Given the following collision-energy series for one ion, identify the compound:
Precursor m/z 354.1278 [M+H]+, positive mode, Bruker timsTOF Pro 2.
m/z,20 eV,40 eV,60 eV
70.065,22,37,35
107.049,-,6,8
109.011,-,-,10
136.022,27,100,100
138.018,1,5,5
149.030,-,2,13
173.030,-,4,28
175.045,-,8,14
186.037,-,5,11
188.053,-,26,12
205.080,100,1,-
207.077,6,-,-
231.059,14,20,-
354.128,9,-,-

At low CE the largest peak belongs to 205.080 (C11H13N2S+); by high CE, 136.022 (C7H6NS+) is largest.
Top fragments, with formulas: 231.059 C12H11N2OS+; 205.080 C11H13N2S+; 188.053 C11H10NS+; 186.037 C11H8NS+; 175.045 C10H9NS+; 173.030 C10H7NS+; 149.030 C8H7NS+; 136.022 C7H6NS+. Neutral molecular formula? C19H19N3O2S. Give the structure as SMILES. C(=O)(NCc1cccc(O)c1)N1CCCC1c1nc2ccccc2s1. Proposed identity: 2-(1,3-benzothiazol-2-yl)-N-[(3-hydroxyphenyl)methyl]pyrrolidine-1-carboxamide.
